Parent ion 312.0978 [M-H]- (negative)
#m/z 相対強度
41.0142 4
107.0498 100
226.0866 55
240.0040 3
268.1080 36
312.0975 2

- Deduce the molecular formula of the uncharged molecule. C16H15N3O4
- Major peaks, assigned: 268.1080 C15H14N3O2-; 107.0498 C7H7O-; 41.0142 CHN2-
- Groups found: carboxylic acid, ester, guanidine, benzene ring
- What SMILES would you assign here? NC(N)=Nc1ccc(C(=O)Oc2ccc(CC(=O)O)cc2)cc1
- Instrument: Orbitrap ID-X
- Collision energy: NCE 15/20/60 merged
